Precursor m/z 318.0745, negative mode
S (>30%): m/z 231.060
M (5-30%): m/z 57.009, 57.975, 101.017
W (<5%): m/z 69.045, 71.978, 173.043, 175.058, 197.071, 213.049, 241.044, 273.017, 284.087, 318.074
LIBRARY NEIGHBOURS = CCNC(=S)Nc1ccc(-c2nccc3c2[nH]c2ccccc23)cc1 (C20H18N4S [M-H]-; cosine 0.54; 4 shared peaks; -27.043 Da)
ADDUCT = [M-H]-
CANDIDATE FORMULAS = C17H12F3NO2 (-0.7 ppm), C15H17N3OS2 (+1.5 ppm), C12H18FN3O2S2 (-2.1 ppm); 33 CHNOPSFCl formulas within 5 ppm
FORMULA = C15H17N3OS2
FRAGMENTS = 231.060 C12H11N2OS-; 101.017 C3H5N2S-; 71.978 CN2S-; 57.975 CNS-; 57.009 CHN2O-
SMILES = CCNC(=S)NNC(=O)c1csc(C)c1-c1ccccc1
INSTRUMENT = Orbitrap ID-X
COLLISION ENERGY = NCE 30%
